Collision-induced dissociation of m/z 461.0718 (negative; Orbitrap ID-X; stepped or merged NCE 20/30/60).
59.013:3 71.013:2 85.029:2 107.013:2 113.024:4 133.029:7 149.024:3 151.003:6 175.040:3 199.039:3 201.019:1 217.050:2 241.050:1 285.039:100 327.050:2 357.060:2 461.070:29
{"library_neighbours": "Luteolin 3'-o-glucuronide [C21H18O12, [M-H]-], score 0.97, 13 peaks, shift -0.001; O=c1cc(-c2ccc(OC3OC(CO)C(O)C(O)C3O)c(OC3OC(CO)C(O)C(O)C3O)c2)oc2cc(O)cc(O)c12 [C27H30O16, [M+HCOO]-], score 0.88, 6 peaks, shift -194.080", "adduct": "[M-H]-", "neutral_mass": "462.0798", "formula": "C21H18O12", "fragments": "285.039 C15H9O6-; 175.040 C10H7O3-; 151.003 C7H3O4-; 133.029 C8H5O2-; 113.024 C5H5O3-", "diagnostic_ions": "151.003 = flavonoid A-ring RDA ion (1,3A-); 113.024 = hexuronic-acid or hexose ring fragment; 59.013 = acetate or sugar cross-ring ion", "class": "Phenylpropanoids and polyketides > Flavonoids > Flavonoid glycosides", "np_class": "Shikimates and Phenylpropanoids > Flavonoids", "smiles": "O=C(O)C1OC(Oc2cc(O)c3c(=O)cc(-c4ccc(O)c(O)c4)oc3c2)C(O)C(O)C1O", "name": "Luteolin-7-glucuronide"}
